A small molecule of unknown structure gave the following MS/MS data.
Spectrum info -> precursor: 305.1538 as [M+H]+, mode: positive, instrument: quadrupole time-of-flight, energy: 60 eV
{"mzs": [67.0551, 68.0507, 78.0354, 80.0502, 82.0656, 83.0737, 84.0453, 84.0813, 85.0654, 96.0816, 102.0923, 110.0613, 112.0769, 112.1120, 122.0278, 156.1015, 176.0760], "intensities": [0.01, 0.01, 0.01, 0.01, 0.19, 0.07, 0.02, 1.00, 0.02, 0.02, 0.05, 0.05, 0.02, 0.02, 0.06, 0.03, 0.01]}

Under [M+H]+, neutral M equals 305.1538 - 1.0073 = 304.1465 Da.
Taking C13H24N2O4S from the 29 candidates at 10 ppm (+2.8 ppm error, RDBE 3).
Observed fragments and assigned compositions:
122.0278 C3H8NO2S+, loss of C10H17NO2
110.0613 C6H8NO+, loss of C7H17NO3S
102.0923 C5H12NO+, loss of C8H13NO3S
84.0813 C5H10N+, loss of C8H15NO4S; tetrahydropyridinium (piperidine type)
83.0737 C5H9N+, loss of C8H16NO4S
82.0656 C5H8N+, loss of C8H17NO4S
Observed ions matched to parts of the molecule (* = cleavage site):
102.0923 *N1CC(C(C)O)C1
What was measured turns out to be CCS(=O)(=O)N1CCCC(C(=O)N2CC(C(C)O)C2)C1, i.e. C13H24N2O4S.
